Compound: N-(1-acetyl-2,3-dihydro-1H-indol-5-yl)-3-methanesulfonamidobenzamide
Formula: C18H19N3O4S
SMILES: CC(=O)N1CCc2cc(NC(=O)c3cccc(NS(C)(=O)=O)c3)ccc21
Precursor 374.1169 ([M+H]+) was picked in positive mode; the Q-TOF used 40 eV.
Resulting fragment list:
# strong, over 30%
253.120,198.022 [C8H8NO3S+],133.077 [C8H9N2+],120.045 [C7H6NO+]
# medium, 5 to 30%
332.105 [C16H18N3O3S+],295.132 [C17H17N3O2+],135.068 [C8H9NO+],92.050 [C6H6N+]
# weak, up to 5%
331.100,254.118,252.113 [C15H14N3O+],177.079,170.030,93.060
Collision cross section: 196.6
